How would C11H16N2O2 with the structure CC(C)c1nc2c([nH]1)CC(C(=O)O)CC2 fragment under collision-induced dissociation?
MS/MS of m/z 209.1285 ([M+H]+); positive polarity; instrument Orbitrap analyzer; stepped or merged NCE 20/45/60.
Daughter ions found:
67.0540 7 C5H7+
69.0446 3
69.0696 3
79.0541 2
94.0650 12 C6H8N+
121.0760 5 C7H9N2+
122.0838 3 C7H10N2+
137.1073 11 C8H13N2+
141.0656 12
163.1230 12 C10H15N2+
167.0816 5 C8H11N2O2+
193.0973 10 C10H13N2O2+
194.1050 5 C10H14N2O2+
209.1284 100 C11H17N2O2+
